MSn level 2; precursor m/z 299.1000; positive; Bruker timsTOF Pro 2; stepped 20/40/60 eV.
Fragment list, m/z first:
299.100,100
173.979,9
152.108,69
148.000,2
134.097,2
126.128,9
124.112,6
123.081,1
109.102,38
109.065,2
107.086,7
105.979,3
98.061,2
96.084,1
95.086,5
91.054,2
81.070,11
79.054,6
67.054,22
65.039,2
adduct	[M+H]+
formula	C12H18N4OS2
smiles	CSc1nsc(NC(=O)N2CCC3CCCCC32)n1
name	N-[3-(methylsulfanyl)-1,2,4-thiadiazol-5-yl]-octahydro-1H-indole-1-carboxamide
